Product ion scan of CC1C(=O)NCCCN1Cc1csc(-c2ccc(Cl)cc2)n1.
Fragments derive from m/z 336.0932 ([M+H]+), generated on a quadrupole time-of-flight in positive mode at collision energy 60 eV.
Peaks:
strong (30-100%) | 70.996, 138.011, 207.999
medium (5-30%) | 180.988
weak (0-5%) | 84.082, 111.000, 113.109, 137.017, 146.020, 173.030
